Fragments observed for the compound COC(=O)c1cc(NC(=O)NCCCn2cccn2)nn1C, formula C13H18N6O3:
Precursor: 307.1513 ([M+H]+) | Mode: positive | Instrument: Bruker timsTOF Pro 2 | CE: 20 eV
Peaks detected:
m/e,INTENSITY
109.0767,25
126.1032,21
152.0826,56
156.0774,100
182.0567,56
239.1146,24
307.1518,6
CCS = 173.2
